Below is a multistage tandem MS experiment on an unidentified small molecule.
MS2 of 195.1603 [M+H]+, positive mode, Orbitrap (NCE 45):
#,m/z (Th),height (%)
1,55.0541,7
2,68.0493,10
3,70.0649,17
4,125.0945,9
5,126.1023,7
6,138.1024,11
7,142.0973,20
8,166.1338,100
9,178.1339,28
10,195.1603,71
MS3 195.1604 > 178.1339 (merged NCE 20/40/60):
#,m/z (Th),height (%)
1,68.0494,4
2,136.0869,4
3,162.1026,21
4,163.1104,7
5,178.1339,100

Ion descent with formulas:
C10H19N4+ -(H3N)-> C10H16N3+
formula: C10H18N4
smiles: CC(C)c1nnc2n1CC(CN)CC2
